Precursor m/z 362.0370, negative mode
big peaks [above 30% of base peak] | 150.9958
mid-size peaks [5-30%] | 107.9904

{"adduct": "[M-H]-", "formula": "C16H14ClN3O3S", "precursor_ion": "C16H13ClN3O3S-", "smiles": "COc1cc(Cl)ccc1C(=O)NCCn1cnc2ccsc2c1=O", "instrument": "Orbitrap ID-X", "collision_energy": "NCE 60"}
